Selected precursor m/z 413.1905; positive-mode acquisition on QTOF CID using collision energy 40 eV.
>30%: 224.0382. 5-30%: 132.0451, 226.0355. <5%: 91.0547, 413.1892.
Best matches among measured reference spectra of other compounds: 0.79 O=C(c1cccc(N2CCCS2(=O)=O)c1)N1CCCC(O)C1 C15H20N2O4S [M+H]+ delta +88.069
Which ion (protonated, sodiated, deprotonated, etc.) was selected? [M+H]+
What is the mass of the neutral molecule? 412.1821
Write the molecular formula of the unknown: C23H28N2O3S
Structure, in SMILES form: CCC(c1ccccc1)C1CCCN1C(=O)c1ccc(N2CCCS2(=O)=O)cc1
